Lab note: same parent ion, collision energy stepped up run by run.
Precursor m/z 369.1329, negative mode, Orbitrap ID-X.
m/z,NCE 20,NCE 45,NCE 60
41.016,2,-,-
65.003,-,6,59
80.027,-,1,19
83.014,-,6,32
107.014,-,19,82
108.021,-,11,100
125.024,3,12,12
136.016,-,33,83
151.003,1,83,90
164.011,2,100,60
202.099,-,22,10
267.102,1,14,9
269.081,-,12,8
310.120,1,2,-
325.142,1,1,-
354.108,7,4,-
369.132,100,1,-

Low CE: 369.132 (C21H21O6-) most intense. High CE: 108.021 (C6H4O2-) most intense.
Adduct	[M-H]-
Fragments	269.081 C16H13O4-; 267.102 C17H15O3-; 202.099 C13H14O2-; 164.011 C8H4O4-; 151.003 C7H3O4-; 136.016 C7H4O3-; 125.024 C6H5O3-; 108.021 C6H4O2-
Formula	C21H22O6
Smiles	COc1cc(C2CC(=O)c3c(O)cc(O)cc3O2)cc(CC=C(C)C)c1O
Name	5'-Prenylhomoeriodictyol
